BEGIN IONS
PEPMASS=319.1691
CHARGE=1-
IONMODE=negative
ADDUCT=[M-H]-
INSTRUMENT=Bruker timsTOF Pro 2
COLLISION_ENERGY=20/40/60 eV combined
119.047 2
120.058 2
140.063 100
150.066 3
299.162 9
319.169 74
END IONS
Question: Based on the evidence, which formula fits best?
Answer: C15H21FN6O
Question: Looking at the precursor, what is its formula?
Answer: C15H20FN6O-
Question: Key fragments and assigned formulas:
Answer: 299.162 C15H19N6O-; 140.063 C6H7FN3-
Question: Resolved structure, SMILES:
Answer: Cc1nc(C)c(F)c(NCC2CC(c3nncn3C)CC2O)n1
